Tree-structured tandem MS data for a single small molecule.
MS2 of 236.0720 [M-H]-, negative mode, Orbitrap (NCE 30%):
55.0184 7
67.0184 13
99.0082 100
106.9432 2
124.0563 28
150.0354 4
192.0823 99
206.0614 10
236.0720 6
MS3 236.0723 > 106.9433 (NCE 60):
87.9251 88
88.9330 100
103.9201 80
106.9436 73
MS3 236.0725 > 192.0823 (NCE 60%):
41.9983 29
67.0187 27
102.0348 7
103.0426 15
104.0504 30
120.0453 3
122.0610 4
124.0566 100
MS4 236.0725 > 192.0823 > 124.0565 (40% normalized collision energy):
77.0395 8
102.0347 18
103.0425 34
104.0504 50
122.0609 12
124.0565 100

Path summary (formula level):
C12H11FNO3- -(CO2)-> C11H11FNO- -(C4H4O)-> C7H7FN-
{"formula": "C12H12FNO3", "name": "1-(3-fluoro-4-methylphenyl)-5-oxopyrrolidine-3-carboxylic acid", "smiles": "Cc1ccc(N2CC(C(=O)O)CC2=O)cc1F"}
